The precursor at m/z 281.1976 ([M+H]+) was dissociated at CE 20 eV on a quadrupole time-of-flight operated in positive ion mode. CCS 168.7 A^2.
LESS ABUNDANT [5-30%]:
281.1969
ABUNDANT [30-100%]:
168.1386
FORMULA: C14H24N4O2
GROUPS: tertiary amine; pyrrolidine
SMILES: CC1N(Cc2nc(N(C)C)no2)CCC12CCOCC2
